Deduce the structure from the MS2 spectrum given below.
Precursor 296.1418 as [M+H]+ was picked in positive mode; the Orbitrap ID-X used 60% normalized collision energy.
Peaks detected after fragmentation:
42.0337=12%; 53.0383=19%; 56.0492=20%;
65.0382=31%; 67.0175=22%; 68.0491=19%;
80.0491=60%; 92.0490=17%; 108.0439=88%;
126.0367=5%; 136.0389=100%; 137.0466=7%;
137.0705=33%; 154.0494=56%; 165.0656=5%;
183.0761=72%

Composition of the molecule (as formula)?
C14H21N3O2S
Notes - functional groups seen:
amide, thioether
Resolved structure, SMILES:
Cc1nn(C)c(=O)c(C(=O)N2CC(C)SC(C)C2)c1C
